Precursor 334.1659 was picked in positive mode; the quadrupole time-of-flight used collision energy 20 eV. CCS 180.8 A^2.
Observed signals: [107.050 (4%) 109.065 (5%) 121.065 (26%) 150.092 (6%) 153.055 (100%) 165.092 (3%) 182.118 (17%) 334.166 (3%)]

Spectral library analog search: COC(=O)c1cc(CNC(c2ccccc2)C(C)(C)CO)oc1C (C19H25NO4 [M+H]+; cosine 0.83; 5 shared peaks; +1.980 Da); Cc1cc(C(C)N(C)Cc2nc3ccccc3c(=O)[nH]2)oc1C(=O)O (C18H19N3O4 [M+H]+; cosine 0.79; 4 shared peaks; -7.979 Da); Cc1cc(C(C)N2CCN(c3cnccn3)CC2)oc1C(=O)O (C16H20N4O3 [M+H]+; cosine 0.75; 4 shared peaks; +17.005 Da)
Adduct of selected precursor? [M+H]+
Molecular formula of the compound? C18H23NO5
Fragment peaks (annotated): 182.118 C10H16NO2+; 165.092 C10H13O2+; 153.055 C8H9O3+; 150.092 C9H12NO+; 121.065 C8H9O+; 109.065 C7H9O+; 107.050 C7H7O+
Translate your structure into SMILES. COCc1ccc(C2CCCN2C(C)c2cc(C)c(C(=O)O)o2)o1
